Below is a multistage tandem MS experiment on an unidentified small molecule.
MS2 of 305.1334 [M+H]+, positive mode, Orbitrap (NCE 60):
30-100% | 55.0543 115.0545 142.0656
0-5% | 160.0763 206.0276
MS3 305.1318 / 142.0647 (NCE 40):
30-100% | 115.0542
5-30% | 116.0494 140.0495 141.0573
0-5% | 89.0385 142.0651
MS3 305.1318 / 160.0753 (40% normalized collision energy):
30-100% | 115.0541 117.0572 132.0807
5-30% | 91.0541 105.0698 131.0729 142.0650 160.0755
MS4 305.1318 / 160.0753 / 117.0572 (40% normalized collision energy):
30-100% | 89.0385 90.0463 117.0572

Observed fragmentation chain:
C16H21N2O2S+, minus C6H13NO2S gives C10H8N+
Formula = C16H20N2O2S
Smiles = Cc1ccc2cccc(S(=O)(=O)NC(C)C3CCC3)c2n1
Name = N-(1-cyclobutylethyl)-2-methylquinoline-8-sulfonamide
